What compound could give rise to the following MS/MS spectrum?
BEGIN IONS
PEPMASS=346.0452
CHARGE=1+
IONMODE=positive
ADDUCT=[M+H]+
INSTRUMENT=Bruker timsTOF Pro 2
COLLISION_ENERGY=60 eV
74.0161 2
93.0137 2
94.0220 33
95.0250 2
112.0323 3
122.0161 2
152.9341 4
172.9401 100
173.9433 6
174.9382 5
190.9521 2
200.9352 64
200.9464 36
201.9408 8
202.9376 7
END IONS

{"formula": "C14H17BrFNO3", "smiles": "CCC(C)C(NC(=O)c1ccc(F)cc1Br)C(=O)OC", "name": "methyl (2S,3S)-2-[(2-bromo-4-fluorophenyl)formamido]-3-methylpentanoate"}
